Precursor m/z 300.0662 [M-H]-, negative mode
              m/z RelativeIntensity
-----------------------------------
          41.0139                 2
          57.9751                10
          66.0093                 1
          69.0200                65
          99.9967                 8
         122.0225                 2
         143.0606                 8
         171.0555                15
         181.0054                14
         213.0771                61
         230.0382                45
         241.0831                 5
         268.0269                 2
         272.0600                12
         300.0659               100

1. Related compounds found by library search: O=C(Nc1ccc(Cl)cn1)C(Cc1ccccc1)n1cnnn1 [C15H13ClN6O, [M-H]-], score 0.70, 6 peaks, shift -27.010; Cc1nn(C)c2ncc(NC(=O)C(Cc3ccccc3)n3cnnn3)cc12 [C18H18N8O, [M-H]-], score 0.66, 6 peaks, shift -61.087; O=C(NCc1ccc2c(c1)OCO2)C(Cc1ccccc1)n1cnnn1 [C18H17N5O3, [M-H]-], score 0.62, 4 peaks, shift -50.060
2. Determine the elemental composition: C12H11N7OS
3. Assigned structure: O=C(Nc1nncs1)C(Cc1ccccc1)n1cnnn1
4. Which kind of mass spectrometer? Orbitrap ID-X
5. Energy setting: NCE 20%
